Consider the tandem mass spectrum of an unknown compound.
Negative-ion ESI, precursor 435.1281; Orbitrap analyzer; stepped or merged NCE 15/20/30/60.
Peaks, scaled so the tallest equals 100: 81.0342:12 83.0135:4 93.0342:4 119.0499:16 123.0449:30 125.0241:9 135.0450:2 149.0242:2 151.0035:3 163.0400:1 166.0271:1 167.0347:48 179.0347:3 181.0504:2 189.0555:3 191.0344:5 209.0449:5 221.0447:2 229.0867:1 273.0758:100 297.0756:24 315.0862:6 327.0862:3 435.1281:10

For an [M-H]- ion, the uncharged species has mass 435.1281 + 1.0073 = 436.1354 Da.
128 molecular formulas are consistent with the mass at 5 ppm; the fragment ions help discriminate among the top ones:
C20H27F3O3S2 0.0 ppm, 100%
C14H21FN6O9 -0.1 ppm, 100%
C22H25FO6S -0.5 ppm, 100%
C18H16N10O4 -0.5 ppm, 100%
C21H24O10 -3.6 ppm, 100%
Fragment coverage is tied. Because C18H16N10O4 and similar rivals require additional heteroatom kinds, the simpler C21H24O10 is chosen (-3.6 ppm; RDBE 10).
The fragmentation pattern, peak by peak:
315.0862 C17H15O6-, loss of C4H8O4
297.0756 C17H13O5-, loss of C4H10O5
273.0758 C15H13O5-, loss of an anhydrohexose (C6H10O5)
209.0449 C10H9O5-, loss of C11H14O5
167.0347 C8H7O4-, loss of C13H16O6
125.0241 C6H5O3-, loss of C15H18O7
123.0449 C7H7O2-, loss of C14H16O8
119.0499 C8H7O-, loss of C13H16O9
81.0342 C5H5O-, loss of C16H18O9
Structure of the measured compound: Trilobatin, C21H24O10, O1C(CO)C(O)C(O)C(O)C1Oc1cc(O)c(C(=O)CCc2ccc(O)cc2)c(O)c1.
Predicted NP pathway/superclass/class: Shikimates and Phenylpropanoids > Flavonoids > Chalcones
Occurs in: Lithocarpus polystachyus, Lithocarpus litseifolius, among others
